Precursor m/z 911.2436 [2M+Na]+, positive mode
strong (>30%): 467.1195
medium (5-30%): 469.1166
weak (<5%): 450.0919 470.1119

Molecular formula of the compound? C21H24N4O3S2. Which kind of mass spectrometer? Bruker timsTOF Pro 2. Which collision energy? 40 eV. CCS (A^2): 281.5.
